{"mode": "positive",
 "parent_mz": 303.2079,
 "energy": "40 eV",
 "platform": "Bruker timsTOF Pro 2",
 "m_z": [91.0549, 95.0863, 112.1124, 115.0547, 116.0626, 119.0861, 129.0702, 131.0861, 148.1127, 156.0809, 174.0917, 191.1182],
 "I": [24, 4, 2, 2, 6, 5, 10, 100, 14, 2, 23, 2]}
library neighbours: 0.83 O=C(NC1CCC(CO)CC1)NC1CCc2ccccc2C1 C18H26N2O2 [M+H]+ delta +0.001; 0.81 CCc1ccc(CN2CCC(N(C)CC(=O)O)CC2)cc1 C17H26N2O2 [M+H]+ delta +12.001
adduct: [M+H]+
neutral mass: 302.1994
candidate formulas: C15H27FN2O3 (+0.2 ppm), C18H26N2O2 (+4.0 ppm), C13H27ClN6 (+6.8 ppm), C15H30N2O2S (-7.2 ppm); 13 CHNOPSFCl formulas within 10 ppm
formula: C18H26N2O2
groups: alcohol, urea, benzene ring
smiles: C1(CCO)CCCC1NC(=O)N1CCc2ccccc2CC1
